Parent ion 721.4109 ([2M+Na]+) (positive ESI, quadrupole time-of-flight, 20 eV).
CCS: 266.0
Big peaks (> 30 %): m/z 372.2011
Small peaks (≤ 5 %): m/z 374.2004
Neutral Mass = 349.2114
Formula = C17H27N5O3
Precursor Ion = C34H54N10NaO6+
Fragments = 372.2011 C17H27N5NaO3+
